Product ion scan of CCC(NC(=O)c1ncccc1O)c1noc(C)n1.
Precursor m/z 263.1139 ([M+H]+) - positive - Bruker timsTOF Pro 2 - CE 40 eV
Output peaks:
strong (>30%): 94.0293
medium (5-30%): 122.0242 121.0402
weak (<5%): 161.0710 125.0714 112.0397 83.0608
CCS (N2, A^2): 158.1
